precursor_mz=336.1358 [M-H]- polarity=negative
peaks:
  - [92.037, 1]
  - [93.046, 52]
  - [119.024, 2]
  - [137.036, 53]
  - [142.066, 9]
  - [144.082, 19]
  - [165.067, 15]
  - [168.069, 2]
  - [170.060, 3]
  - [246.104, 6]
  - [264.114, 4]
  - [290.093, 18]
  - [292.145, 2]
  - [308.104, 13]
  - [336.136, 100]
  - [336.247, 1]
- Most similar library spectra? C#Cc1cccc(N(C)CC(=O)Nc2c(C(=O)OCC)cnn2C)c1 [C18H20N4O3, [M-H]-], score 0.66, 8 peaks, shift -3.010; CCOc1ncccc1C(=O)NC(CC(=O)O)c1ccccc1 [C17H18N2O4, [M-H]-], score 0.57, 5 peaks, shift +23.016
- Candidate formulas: C19H19N3O3 (+1.3 ppm), C17H21F2N3S (+1.9 ppm), C8H22ClF2N7O3 (-3.0 ppm), C13H21F2N3O5 (-5.5 ppm); 50 CHNOPSFCl formulas within 10 ppm
- Elemental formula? C19H19N3O3
- What's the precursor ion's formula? C19H18N3O3-
- Fragment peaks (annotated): 290.093 C17H12N3O2-, 165.067 C8H9N2O2-, 144.082 C10H10N-, 137.036 C6H5N2O2-, 93.046 C5H5N2-
- Tentative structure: CCOC(=O)c1ncccc1NC(=O)Cc1c[nH]c2c(C)cccc12
- Title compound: ethyl 3-[2-(7-methyl-1H-indol-3-yl)acetamido]pyridine-2-carboxylate
- Instrument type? Bruker timsTOF Pro 2
- Collision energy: stepped 20/40/60 eV
- Collision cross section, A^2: 175.8
